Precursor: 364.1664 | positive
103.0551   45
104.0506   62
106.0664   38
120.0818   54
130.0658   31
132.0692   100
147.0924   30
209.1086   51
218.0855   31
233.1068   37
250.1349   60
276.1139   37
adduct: [M+H]+
candidate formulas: C10H26FN5O6S (+0.9 ppm), C21H21N3O3 (+2.3 ppm), C14H29F3NO2PS (-4.8 ppm), C15H26ClN3O5 (+8.3 ppm); 68 CHNOPSFCl formulas within 10 ppm
formula: C21H21N3O3
precursor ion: C21H22N3O3+
smiles: Cc1ccccc1-n1nc(-c2ccccc2)cc1NC(=O)C1COCCO1
instrument: Bruker timsTOF Pro 2
collision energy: 60 eV
ccs: 190.4
